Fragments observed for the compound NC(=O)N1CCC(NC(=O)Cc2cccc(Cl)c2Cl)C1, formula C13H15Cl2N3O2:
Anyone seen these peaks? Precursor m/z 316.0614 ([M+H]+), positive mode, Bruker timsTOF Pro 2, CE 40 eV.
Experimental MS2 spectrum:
mass/charge	Abund
70.066	6.8
85.041	9.3
113.072	14.0
158.977	100.0
185.987	3.0
299.036	13.2
